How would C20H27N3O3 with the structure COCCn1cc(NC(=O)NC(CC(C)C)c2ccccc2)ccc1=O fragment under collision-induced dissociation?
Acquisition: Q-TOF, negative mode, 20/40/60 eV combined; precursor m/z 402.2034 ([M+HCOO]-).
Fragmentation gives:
- > 30 %: 108.0328 [C5H4N2O-] 167.0824 [C8H11N2O2-] 356.1993 [C20H26N3O3-]
- 5–30 %: 135.0568 [C7H7N2O-]
Ion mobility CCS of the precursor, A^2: 207.3
